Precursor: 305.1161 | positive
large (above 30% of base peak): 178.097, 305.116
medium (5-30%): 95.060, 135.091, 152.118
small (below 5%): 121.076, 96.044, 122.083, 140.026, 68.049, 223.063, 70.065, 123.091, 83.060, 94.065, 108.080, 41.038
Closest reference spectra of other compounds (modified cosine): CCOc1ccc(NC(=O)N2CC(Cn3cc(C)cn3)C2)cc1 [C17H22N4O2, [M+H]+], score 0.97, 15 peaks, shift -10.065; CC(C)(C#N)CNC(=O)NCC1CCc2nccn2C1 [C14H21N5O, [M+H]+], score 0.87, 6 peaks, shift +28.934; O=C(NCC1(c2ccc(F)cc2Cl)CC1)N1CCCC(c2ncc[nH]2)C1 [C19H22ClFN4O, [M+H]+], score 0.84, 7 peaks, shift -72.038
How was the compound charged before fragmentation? [M+H]+
Which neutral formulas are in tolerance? C15H17ClN4O (-0.9 ppm), C7H21ClN6O3S (+1.3 ppm), C10H17ClF4N4 (+3.4 ppm), C11H18FN4O3P (-4.1 ppm), C13H21O6P (+4.1 ppm); 27 CHNOPSFCl formulas within 5 ppm
MolecularFormula: C15H17ClN4O
Best-matching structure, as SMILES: c1cccc(Cl)c1NC(=O)N1CC(Cn2cc(C)cn2)C1
Which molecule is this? N-(2-chlorophenyl)-3-[(4-methyl-1H-pyrazol-1-yl)methyl]azetidine-1-carboxamide
MS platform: Orbitrap ID-X
Collision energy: stepped or merged NCE 20/45/60
